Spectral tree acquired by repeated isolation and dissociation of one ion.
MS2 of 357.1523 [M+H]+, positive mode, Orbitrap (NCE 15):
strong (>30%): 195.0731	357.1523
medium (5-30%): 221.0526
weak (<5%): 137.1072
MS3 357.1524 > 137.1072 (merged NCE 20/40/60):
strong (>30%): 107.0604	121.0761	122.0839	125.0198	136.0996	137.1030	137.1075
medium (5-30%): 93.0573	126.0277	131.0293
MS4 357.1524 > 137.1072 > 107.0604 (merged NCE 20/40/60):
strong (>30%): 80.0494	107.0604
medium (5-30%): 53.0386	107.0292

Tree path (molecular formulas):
C19H19F2N4O+ -(C11H6F2N2O)-> C8H13N2+ -(C2H6)-> C6H7N2+
FORMULA: C19H18F2N4O
CLASS: Quinolines and derivatives / Haloquinolines
SMILES: Cc1cc(NC(=O)Nc2ccc(N(C)C)cc2)c2cc(F)cc(F)c2n1
